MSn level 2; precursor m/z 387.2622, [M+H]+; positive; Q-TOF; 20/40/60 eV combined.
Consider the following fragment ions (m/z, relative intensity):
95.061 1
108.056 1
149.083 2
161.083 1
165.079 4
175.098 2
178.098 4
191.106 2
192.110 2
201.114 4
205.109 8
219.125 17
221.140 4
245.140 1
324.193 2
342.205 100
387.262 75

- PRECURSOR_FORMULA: C19H31N8O+
- List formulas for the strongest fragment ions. 342.205 C17H24N7O+, 219.125 C11H15N4O+, 205.109 C10H13N4O+
- What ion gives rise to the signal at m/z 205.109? C10H13N4O+
- Best-fit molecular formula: C19H30N8O
- rdbe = 9
- Which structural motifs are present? alcohol; tertiary amine; aniline nitrogen; piperazine; pyrrolidine; pyrazole; pyrimidine
- 2D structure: CN(C)CC1CC(O)CN1c1cc(N2CCN(c3cnn(C)c3)CC2)ncn1
